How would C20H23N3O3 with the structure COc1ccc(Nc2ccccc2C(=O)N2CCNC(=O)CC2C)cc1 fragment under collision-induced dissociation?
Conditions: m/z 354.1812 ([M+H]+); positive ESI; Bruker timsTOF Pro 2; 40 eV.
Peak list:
- dominant (>30%): 183.0688 [C12H9NO+],226.0871 [C14H12NO2+]
- intermediate (5-30%): 211.0636 [C13H9NO2+]
